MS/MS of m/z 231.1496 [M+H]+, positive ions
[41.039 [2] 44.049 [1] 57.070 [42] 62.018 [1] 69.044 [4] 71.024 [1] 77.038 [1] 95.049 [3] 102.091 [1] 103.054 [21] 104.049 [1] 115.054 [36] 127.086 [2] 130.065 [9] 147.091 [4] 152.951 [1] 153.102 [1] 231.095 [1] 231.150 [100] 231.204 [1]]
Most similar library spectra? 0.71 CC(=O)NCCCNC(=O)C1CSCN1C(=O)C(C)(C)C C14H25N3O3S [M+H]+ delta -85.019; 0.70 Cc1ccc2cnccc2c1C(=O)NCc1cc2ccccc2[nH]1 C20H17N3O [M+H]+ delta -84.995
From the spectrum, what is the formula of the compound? C14H18N2O
Which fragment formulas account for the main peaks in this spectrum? 147.091 C9H11N2+; 130.065 C9H8N+; 115.054 C9H7+; 103.054 C8H7+; 57.070 C4H9+
Suggested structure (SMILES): C(=O)(N1N=CCC1c1ccccc1)C(C)(C)C
Which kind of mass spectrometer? Orbitrap ID-X
Which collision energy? stepped or merged NCE 15/20/30/60
